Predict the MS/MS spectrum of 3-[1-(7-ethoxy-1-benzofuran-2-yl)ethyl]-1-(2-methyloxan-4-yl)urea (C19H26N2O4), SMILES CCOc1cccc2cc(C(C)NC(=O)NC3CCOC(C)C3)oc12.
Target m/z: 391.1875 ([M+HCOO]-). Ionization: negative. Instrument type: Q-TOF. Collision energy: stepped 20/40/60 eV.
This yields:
132.021  4 [C8H4O2-]
160.041  8
161.062  2 [C10H9O2-]
174.055  6 [C10H8NO2-]
175.063  42
195.115  5
204.103  40 [C12H14NO2-]
345.181  100 [C19H25N2O4-]
346.180  5
391.186  17
Ion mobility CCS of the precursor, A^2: 199.4
